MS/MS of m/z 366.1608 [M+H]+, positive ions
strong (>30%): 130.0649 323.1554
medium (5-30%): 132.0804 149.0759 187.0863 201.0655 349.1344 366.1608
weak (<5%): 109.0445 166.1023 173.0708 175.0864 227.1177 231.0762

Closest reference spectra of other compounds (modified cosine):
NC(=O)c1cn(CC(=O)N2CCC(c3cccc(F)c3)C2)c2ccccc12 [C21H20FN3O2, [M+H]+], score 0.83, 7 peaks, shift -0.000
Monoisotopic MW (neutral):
365.1540
What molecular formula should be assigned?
C21H20FN3O2
Report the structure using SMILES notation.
NC(=O)c1cn(CC(=O)N2CCCC2c2ccc(F)cc2)c2ccccc12
Instrument:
Orbitrap ID-X
CE:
NCE 20%
